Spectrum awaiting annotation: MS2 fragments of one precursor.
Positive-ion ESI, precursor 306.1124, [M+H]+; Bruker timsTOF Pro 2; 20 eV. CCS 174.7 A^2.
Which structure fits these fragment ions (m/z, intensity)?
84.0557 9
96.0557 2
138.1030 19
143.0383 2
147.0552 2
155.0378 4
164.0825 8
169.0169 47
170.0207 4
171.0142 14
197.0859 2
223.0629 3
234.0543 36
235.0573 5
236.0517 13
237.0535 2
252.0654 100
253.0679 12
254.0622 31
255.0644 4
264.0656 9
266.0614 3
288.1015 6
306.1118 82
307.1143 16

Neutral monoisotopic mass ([M+H]+): 306.1124 - 1.0073 = 305.1051 Da
Taking C14H16ClN5O from the 47 candidates at 10 ppm (+2.6 ppm error, RDBE 9).
Key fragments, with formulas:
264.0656 C11H11ClN5O+, loss of C3H6
252.0654 C10H11ClN5O+, loss of C4H6
234.0543 C10H9ClN5+, loss of C4H8O
169.0169 C7H6ClN2O+, loss of C7H11N3
164.0825 C8H10N3O+, loss of C6H7ClN2
138.1030 C7H12N3+, loss of C7H5ClN2O
84.0557 C3H6N3+, loss of C11H11ClN2O
Assigned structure O=C(Nc1ccnn1CC1CC1)c1[nH]nc(C2CC2)c1Cl; molecular formula C14H16ClN5O.
